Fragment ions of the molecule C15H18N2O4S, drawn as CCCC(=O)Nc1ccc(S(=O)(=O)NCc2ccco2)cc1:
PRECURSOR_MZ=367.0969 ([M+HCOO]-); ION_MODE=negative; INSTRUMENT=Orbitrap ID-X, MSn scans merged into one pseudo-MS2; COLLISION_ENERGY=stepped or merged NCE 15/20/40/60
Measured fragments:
63.9623:64[O2S-] 64.9701:96[HO2S-] 91.0428:45[C6H5N-] 92.0505:386[C6H6N-] 105.0459:53 118.0299:65[C7H4NO-] 122.0244:44 133.0407:200 134.0247:67 161.0845:572[C10H11NO-] 162.0923:547[C10H12NO-] 176.0953:115 177.0793:107 189.1032:39 197.0023:432[C7H5N2O3S-] 321.0913:999[C15H17N2O4S-]
